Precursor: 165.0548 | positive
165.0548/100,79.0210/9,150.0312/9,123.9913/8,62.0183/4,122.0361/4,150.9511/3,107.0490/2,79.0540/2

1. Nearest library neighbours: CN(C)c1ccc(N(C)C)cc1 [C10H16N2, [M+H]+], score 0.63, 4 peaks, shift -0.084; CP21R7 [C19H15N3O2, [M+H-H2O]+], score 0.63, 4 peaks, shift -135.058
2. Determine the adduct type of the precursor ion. [M+H-H2O]+
3. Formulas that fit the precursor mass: C9H10O4 (+1.0 ppm), C7H12F2OS (+2.2 ppm)
4. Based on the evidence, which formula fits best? C9H10O4
5. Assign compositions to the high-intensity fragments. 150.0312 C8H6O3+; 122.0361 C7H6O2+
6. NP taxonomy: Shikimates and Phenylpropanoids; Phenolic acids (C6-C1); Simple phenolic acids
7. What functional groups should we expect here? carboxylic acid, methoxy, benzene ring
8. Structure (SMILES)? COc1cccc(OC)c1C(=O)O
9. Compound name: 2,6-DIMETHOXYBENZOIC ACID
10. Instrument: Orbitrap ID-X
11. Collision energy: NCE 20%
